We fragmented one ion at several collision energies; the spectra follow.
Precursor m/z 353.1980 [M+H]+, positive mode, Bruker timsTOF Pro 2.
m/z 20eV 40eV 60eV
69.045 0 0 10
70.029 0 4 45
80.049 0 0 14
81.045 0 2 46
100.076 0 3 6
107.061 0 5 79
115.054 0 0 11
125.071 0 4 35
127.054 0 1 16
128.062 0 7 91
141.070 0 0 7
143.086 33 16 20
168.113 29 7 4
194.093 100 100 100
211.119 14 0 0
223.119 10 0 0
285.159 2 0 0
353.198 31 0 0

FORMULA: C20H24N4O2
SMILES: O=C(NC1C2CCc3ccccc3C21)N1CCOC(Cn2cccn2)C1
